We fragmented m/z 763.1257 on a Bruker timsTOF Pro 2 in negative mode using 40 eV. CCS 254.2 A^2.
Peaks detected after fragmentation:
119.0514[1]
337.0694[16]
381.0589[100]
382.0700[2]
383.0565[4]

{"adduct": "[2M-H]-", "neutral_mass": "382.0657", "formula": "C16H18N2O5S2", "smiles": "CCC(C)(NS(=O)(=O)c1ccc2c(c1)CC(C(=O)O)O2)c1nccs1"}
